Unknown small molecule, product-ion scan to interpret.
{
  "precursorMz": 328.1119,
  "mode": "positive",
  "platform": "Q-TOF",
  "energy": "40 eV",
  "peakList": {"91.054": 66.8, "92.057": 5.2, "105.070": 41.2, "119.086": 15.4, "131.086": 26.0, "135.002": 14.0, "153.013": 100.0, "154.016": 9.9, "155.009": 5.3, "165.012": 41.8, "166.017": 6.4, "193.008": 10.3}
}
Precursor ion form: [M+H]+. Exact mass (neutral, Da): 327.1041. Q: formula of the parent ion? C17H18N3O2S+. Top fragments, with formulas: 165.012 C7H5N2OS+, 153.013 C6H5N2OS+, 91.054 C7H7+. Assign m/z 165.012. C7H5N2OS+. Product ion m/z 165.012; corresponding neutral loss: C10H13NO. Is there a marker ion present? 91.054 = benzyl/tropylium. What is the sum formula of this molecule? C17H17N3O2S. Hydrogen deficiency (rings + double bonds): 11. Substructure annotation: amide; benzene ring; thiophene; pyrimidine. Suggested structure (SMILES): n1cn(CC(=O)NCC(C)c2ccccc2)c(=O)c2sccc12.
